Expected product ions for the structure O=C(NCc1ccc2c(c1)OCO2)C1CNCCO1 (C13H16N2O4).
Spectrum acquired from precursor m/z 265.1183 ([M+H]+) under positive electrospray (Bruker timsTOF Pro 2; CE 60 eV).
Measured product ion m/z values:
strong (>30%): 77.0387 135.0447 105.0337
medium (5-30%): 79.0543
